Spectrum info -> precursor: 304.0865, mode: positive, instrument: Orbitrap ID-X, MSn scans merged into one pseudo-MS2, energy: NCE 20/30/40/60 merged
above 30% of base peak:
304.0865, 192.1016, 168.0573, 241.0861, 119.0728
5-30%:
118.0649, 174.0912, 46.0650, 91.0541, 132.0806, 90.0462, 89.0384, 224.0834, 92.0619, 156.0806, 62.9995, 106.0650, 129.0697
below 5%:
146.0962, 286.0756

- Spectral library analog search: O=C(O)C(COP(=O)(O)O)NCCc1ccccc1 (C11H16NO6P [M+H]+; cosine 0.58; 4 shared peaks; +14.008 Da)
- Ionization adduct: [M+H]+
- So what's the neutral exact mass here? 303.0793
- Possible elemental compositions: C14H19Cl2NO2 (-0.2 ppm), C8H16F2N3O5P (-1.1 ppm), C8H8F3N9O (-3.9 ppm); 24 CHNOPSFCl formulas within 5 ppm
- What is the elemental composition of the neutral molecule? C14H19Cl2NO2
- Main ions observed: 241.0861 C12H16ClNO2+; 192.1016 C11H14NO2+; 168.0573 C9H11ClN+
- Is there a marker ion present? 91.0541 = benzyl/tropylium
- Chemical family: Organonitrogen compounds / Nitrogen mustard compounds
- Compound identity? chlorambucil
- Structure, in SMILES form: O=C(O)CCCc1ccc(N(CCCl)CCCl)cc1
